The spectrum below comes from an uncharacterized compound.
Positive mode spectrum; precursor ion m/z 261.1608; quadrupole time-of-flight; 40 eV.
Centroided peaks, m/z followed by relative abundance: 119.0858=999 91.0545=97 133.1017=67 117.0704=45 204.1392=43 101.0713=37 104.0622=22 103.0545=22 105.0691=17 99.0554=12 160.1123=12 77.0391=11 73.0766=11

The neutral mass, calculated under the [M+H]+ assumption, is 261.1608 - 1.0073 = 260.1535 Da.
My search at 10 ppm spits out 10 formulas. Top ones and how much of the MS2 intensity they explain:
C8H20N8S +1.4 ppm, 10%
C15H20N2O2 +4.0 ppm, 99%
C10H21ClN6 +7.3 ppm, 4%
C10H18F2N6 -9.9 ppm, 87%
C8H17FN8O +9.9 ppm, 97%
Result: C15H20N2O2 (+4.0 ppm, RDBE 7). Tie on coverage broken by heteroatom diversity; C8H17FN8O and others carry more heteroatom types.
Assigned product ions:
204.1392 C13H18NO+, loss of C2H3NO
133.1017 C10H13+, loss of C5H8N2O2
119.0858 C9H11+, loss of C6H10N2O2
117.0704 C9H9+, loss of C6H12N2O2
91.0545 C7H7+, loss of C8H14N2O2; benzyl/tropylium
For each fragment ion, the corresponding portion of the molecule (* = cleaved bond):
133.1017 *CCc1ccc(C)cc1C
119.0858 *Cc1ccc(C)cc1C
117.0704 *Cc1ccc(C)cc1C
The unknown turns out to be 4-[3-(2,4-dimethylphenyl)propanoyl]piperazin-2-one; its formula is C15H20N2O2 and its SMILES is Cc1ccc(CCC(=O)N2CCNC(=O)C2)c(C)c1.
